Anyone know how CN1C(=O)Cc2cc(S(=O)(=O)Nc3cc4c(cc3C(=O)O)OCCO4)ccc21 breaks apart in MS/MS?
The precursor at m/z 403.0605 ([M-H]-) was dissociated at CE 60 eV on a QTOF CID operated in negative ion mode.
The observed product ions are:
strong (>30%): 145.054 [C9H7NO-] 146.061 [C9H8NO-] 210.023 [C9H8NO3S-]
medium (5-30%): 186.057 196.064 197.072 212.072 224.059 239.083 301.028 [C14H9N2O4S-] 303.045 [C14H11N2O4S-]
weak (<5%): 93.021 120.009 [C6H2NO2-] 122.024 [C6H4NO2-] 171.031 172.077 197.048 211.087 223.052 285.034 [C14H9N2O3S-]
